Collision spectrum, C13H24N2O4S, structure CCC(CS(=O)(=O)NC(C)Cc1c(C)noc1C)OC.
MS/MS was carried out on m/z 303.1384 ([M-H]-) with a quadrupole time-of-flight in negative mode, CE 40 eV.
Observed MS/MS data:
63.9631; 57 <O2S-> | 64.9707; 57 <HO2S-> | 69.0353; 57 <C4H5O-> | 77.9789; 40 <CH2O2S-> | 78.9734; 47 <HNO2S-> | 79.9812; 21 <H2NO2S-> | 104.9896; 90 <C2H3NO2S-> | 105.9972; 94 <C2H4NO2S-> | 110.0613; 85 <C6H8NO-> | 134.0283; 35 <C4H8NO2S-> | 160.0430; 100 <C6H10NO2S-> | 192.0699; 79 <C7H14NO3S->
